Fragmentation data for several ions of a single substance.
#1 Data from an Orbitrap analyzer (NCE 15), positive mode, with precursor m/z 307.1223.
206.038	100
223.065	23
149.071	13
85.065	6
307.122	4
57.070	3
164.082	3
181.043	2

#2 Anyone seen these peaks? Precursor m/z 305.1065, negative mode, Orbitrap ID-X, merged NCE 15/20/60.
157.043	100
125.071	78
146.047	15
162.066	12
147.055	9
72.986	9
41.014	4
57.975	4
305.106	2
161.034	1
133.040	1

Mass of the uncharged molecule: 306.1150 from 307.1223 as [M+H]+; 306.1138 from 305.1065 as [M-H]-.
- From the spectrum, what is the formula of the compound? C14H18N4O2S
- Interpreted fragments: from the [M-H]- precursor, 162.066 C8H8N3O-, 157.043 C6H9N2OS-, 147.055 C8H7N2O-, 146.047 C8H6N2O-, 72.986 CHN2S-
- 2D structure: Cc1cc(C)n(NC(=S)NC(=O)CC(C)C)c(=O)c1C#N
